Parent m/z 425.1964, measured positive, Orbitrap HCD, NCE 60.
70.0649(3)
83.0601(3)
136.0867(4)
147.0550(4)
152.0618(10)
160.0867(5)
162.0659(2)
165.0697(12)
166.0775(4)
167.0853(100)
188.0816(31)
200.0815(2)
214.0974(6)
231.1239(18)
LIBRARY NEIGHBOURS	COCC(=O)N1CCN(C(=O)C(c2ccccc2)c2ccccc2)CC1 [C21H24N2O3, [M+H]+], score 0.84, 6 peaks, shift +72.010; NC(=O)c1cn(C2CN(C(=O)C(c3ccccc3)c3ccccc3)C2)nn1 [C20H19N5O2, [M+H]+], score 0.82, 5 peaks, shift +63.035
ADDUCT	[M+H]+
FORMULA	C26H24N4O2
SMILES	O=C(C(c1ccccc1)c1ccccc1)N1CCN(c2ccc(-c3ccco3)nn2)CC1
